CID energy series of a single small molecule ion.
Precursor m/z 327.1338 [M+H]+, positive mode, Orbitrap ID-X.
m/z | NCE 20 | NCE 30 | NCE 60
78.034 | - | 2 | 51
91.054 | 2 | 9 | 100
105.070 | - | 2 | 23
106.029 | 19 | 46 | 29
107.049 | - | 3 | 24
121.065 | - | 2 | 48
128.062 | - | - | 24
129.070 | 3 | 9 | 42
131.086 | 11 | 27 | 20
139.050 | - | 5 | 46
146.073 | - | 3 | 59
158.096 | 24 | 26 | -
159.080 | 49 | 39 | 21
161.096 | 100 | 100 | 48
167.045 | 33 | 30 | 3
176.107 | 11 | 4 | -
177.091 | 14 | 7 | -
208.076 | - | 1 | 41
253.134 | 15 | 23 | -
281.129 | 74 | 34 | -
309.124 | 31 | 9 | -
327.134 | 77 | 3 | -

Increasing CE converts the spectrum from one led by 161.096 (C11H13O+) to one led by 91.054 (C7H7+).
{"formula": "C18H18N2O4", "smiles": "COc1ccc(C(NC(=O)c2cc(C(=O)O)ccn2)C2CC2)cc1"}
